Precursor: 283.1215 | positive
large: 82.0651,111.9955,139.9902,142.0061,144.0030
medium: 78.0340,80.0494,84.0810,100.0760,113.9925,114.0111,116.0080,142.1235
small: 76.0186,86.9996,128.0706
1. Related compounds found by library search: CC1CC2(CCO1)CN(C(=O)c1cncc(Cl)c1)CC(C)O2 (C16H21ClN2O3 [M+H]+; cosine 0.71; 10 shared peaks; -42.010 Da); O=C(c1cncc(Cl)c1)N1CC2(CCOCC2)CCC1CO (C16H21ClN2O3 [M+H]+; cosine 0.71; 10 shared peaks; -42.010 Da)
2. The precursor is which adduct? [M+H]+
3. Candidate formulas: C7H19ClN8S (+0.1 ppm), C11H22O6S (+1.8 ppm), C14H19ClN2O2 (+2.5 ppm), C12H24ClO3P (-3.3 ppm), C17H15FN2O (-9.3 ppm); 28 CHNOPSFCl formulas within 10 ppm
4. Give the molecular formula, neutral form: C14H19ClN2O2
5. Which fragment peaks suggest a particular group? 84.0810 = tetrahydropyridinium (piperidine type)
6. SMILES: CCCOC1CCCN(C(=O)c2cncc(Cl)c2)C1
7. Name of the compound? 3-chloro-5-(3-propoxypiperidine-1-carbonyl)pyridine
8. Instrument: Bruker timsTOF Pro 2
9. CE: 40 eV
10. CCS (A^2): 167.1
